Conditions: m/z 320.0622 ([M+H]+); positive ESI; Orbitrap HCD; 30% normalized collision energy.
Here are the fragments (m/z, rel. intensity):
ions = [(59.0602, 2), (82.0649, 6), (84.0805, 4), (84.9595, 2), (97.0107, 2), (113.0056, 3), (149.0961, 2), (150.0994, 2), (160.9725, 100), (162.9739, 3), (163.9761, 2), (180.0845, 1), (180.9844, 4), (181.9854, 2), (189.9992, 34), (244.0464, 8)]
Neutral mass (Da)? 319.0548. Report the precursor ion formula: C12H18NO5S2+. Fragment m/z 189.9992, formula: C6H8NO2S2+. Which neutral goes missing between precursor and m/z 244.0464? C2H4O3. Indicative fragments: 84.0805 = tetrahydropyridinium (piperidine type). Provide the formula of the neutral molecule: C12H17NO5S2. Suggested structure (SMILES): Cc1ccsc1S(=O)(=O)N1CCC(OCC(=O)O)CC1.
